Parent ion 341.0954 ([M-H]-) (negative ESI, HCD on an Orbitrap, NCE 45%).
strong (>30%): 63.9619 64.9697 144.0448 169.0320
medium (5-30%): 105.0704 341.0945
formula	C18H18N2O3S
smiles	Cc1ccc(C)c(S(=O)(=O)NCc2ccc(-c3ccco3)nc2)c1
